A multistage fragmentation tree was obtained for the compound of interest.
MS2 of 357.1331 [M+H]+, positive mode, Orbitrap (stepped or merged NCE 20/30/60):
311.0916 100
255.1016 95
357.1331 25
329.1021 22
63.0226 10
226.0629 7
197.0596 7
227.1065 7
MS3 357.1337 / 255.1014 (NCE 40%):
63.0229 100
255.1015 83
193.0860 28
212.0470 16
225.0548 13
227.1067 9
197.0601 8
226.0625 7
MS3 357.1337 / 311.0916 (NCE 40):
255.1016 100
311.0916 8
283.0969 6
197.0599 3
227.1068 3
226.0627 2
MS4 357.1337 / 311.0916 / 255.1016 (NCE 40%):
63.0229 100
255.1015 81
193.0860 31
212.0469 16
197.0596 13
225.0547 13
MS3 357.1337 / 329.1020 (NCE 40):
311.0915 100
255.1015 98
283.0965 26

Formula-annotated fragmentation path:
C20H21O6+, minus C4H6O3 gives C16H15O3+
C20H21O6+, minus C2H6O gives C18H15O5+, minus C2O2 gives C16H15O3+
C20H21O6+, minus C2H4 gives C18H17O6+
Formula	C20H20O6
Smiles	CCCc1cc2c(=O)c(-c3ccc(C(=O)OCC)o3)coc2cc1OC
